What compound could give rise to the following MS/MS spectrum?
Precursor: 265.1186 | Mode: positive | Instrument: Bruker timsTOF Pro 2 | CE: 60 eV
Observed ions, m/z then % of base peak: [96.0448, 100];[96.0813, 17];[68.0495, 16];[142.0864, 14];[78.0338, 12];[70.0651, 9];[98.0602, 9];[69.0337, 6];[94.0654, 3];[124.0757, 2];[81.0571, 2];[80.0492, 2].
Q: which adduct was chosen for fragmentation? [M+H]+. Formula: C13H16N2O4. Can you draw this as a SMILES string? CC(Oc1cccnc1)C(=O)N1CCC(C(=O)O)C1.
